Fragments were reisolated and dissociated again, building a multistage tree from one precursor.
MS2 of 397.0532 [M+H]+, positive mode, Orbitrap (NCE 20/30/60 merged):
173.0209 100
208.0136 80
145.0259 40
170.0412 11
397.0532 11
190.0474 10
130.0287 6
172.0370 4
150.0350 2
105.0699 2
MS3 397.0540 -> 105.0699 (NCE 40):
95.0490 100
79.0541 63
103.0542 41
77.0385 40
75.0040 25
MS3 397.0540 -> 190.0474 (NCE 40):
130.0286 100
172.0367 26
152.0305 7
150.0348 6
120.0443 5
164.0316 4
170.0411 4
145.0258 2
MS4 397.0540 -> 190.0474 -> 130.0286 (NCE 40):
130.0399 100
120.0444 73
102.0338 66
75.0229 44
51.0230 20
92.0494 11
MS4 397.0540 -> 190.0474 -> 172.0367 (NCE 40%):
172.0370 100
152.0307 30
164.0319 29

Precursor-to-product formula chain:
C16H12ClF6N2O+ -(C8H5ClF3N)-> C8H7F3NO+ -(F3H3)-> C8H4NO+
C16H12ClF6N2O+ -(C8H5ClF3N)-> C8H7F3NO+ -(H2O)-> C8H5F3N+
{"formula": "C16H11ClF6N2O", "smiles": "O=C(NCCc1ncc(C(F)(F)F)cc1Cl)c1ccccc1C(F)(F)F", "name": "Fluopyram"}
